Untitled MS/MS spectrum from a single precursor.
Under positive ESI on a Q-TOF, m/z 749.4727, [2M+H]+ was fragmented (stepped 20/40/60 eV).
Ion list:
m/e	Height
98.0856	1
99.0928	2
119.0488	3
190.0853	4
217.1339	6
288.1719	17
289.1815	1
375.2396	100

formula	C20H30N4O3
smiles	CN1CCN(Cc2ccc(C(=O)NCCC(=O)N3CCOCC3)cc2)CC1
